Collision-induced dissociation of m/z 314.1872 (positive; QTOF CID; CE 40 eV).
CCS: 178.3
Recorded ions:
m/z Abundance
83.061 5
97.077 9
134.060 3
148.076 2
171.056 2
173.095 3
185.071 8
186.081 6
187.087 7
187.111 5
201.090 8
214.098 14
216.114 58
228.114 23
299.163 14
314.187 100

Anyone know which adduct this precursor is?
[M+H]+
What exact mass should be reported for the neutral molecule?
313.1790
Determine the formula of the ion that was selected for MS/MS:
C18H24N3O2+
Base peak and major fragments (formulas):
228.114 C13H14N3O+, 216.114 C12H14N3O+, 214.098 C12H12N3O+
What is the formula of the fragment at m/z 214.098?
C12H12N3O+
What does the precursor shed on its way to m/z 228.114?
C5H10O
Based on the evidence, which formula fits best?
C18H23N3O2
RDBE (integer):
9
Predicted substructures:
methoxy, aniline nitrogen, benzene ring, pyrimidine
Resolved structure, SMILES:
c1cc(-c2nccc(N(C)CC3CCCOC3)n2)ccc1OC
